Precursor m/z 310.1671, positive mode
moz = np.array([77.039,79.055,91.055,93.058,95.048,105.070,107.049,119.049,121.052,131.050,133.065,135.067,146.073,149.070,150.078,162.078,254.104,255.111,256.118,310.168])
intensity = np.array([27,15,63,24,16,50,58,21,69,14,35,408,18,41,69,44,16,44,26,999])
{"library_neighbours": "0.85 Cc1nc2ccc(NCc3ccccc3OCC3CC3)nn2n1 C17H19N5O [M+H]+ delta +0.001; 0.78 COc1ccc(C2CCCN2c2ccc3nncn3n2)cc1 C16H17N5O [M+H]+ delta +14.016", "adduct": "[M+H]+", "neutral_mass": "309.1590", "candidate_formulas": "C14H20FN5O2 (-0.9 ppm), C9H21ClFN9 (+1.9 ppm), C17H19N5O (+2.8 ppm), C11H21F2N5O3 (-4.6 ppm); 21 CHNOPSFCl formulas within 10 ppm", "formula": "C17H19N5O", "fragments": "150.078 C6H8N5+, 135.067 C6H7N4+, 121.052 C5H5N4+", "diagnostic_ions": "91.055 = benzyl/tropylium; 77.039 = phenyl", "smiles": "Cc1nnc2ccc(NCc3ccccc3OCC3CC3)nn12", "instrument": "Bruker timsTOF Pro 2", "collision_energy": "20/40/60 eV combined", "ccs": "178.6"}
